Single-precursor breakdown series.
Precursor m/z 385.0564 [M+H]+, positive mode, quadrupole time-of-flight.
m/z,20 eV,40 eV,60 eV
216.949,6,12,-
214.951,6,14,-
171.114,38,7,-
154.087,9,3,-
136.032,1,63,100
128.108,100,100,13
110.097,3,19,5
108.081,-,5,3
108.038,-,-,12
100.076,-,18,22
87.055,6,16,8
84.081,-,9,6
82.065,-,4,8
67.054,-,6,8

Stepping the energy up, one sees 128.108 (C7H14NO+) lose its lead to 136.032 (C8H5FO+).
Fragment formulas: 214.951 C8H5BrFO+, 171.114 C8H15N2O2+, 136.032 C8H5FO+, 128.108 C7H14NO+, 110.097 C7H12N+, 108.038 C7H5F+, 100.076 C5H10NO+, 87.055 C3H7N2O+. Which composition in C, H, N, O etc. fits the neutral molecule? C16H18BrFN2O3. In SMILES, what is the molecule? O=C(NC1COc2cc(F)c(Br)cc21)N1CCOCC2(CC2)C1.
